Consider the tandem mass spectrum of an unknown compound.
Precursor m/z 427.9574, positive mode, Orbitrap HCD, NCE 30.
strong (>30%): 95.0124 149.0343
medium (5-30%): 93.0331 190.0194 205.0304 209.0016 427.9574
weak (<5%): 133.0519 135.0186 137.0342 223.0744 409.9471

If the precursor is [M+H]+, then M = 427.9574 - 1.0073 = 426.9501 Da.
Allowing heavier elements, C14H10IN3O3S fits at +3.2 ppm (RDBE 11).
Candidate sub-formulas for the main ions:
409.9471 C14H9IN3O2S+, loss of water (H2O)
209.0016 C8H5N2O3S+, loss of C6H6IN
205.0304 C9H7N3OS+, loss of C5H4IO2
137.0342 C6H5N2O2+, loss of C8H6INOS
135.0186 C6H3N2O2+, loss of C8H8INOS
133.0519 C8H7NO+, loss of C6H4IN2O2S
The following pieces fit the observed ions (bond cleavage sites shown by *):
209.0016 *C(=O)CSc1nnc(-c2ccco2)o1
137.0342 *c1nnc(-c2ccco2)o1
135.0186 *c1nnc(-c2ccco2)o1
133.0519 *CC(=O)Nc1ccc(*)cc1
Candidate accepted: O=C(CSc1nnc(-c2ccco2)o1)Nc1ccc(I)cc1, C14H10IN3O3S.
